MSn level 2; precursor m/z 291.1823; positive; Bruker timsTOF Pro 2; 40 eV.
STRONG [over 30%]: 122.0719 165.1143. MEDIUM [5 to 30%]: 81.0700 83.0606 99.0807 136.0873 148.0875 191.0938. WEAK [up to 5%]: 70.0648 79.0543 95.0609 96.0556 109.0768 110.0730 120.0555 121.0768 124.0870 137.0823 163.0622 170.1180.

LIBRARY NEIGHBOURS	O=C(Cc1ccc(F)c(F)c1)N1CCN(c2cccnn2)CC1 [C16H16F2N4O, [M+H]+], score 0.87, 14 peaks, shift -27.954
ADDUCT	[M+H]+
NEUTRAL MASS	290.1743
FORMULA	C15H22N4O2
FRAGMENTS	191.0938 C9H11N4O+; 165.1143 C8H13N4+; 148.0875 C8H10N3+; 122.0719 C6H8N3+; 99.0807 C6H11O+
GROUPS	amide; piperazine
NAME	3-[4-(2-methyloxane-3-carbonyl)piperazin-1-yl]pyridazine
SMILES	CC1OCCCC1C(=O)N1CCN(c2cccnn2)CC1
